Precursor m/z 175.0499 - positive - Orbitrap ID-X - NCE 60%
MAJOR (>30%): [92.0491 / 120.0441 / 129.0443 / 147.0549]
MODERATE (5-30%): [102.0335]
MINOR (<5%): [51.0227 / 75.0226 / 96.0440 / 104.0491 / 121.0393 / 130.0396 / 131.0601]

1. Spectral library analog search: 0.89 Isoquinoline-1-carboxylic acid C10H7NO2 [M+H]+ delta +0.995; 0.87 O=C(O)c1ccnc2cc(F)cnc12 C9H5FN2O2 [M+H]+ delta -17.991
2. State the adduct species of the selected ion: [M+H]+
3. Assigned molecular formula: C9H6N2O2
4. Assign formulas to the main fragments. 147.0549 C8H7N2O+, 129.0443 C8H5N2+
5. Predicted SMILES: O=C(O)c1ccc2cccnc2n1
